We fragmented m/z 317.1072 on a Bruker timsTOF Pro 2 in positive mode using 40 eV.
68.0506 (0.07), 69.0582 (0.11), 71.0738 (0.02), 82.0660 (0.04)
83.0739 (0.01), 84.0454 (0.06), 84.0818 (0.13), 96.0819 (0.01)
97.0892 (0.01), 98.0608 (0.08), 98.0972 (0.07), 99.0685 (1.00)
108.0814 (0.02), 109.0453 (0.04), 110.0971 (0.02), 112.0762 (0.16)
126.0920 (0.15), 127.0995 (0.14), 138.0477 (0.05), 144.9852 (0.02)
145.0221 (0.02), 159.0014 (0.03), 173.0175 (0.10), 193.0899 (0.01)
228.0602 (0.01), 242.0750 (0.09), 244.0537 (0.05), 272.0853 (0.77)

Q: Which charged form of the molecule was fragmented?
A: [M+H]+
Q: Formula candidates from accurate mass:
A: C14H18ClFN2O3 (+2.9 ppm), C12H14F6N2O (-3.5 ppm), C13H21N2O3PS (-3.6 ppm); 61 CHNOPSFCl formulas within 10 ppm
Q: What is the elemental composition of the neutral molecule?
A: C14H18ClFN2O3
Q: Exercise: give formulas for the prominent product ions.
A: 272.0853 C13H16ClFNO2+, 173.0175 C8H7ClFO+, 127.0995 C7H13NO+, 126.0920 C7H12NO+, 112.0762 C6H10NO+, 99.0685 C5H9NO+, 84.0818 C5H10N+, 69.0582 C4H7N+
Q: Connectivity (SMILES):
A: CC1OCCN(CCOc2ccc(F)cc2Cl)C1C(N)=O
